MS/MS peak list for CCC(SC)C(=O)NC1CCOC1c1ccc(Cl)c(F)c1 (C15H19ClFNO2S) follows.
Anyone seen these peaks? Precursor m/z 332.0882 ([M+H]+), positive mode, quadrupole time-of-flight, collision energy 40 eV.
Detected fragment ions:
```text
89.042:1.00
133.046:0.03
134.053:0.05
143.007:0.72
145.046:0.03
146.054:0.22
148.057:0.04
156.002:0.06
156.986:0.10
162.072:0.06
163.080:0.20
169.022:0.12
170.017:0.02
171.002:0.07
171.038:0.04
181.023:0.13
186.049:0.34
198.050:0.44
199.033:0.09
216.060:0.27
```
